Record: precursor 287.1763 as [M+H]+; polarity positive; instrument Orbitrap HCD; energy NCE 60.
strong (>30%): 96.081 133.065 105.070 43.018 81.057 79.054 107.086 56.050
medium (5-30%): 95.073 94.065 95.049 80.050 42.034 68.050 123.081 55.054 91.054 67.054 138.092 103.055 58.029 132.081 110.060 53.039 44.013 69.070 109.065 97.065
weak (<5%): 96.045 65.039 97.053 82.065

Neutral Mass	286.1681
Fragments	133.065 C9H9O+, 107.086 C8H11+, 105.070 C8H9+, 96.081 C6H10N+, 95.073 C6H9N+, 94.065 C6H8N+, 81.057 C5H7N+, 56.050 C3H6N+
Formula	C17H22N2O2
Smiles	CCC(NC(=O)c1ccc(C)cc1C)c1c(C)noc1C
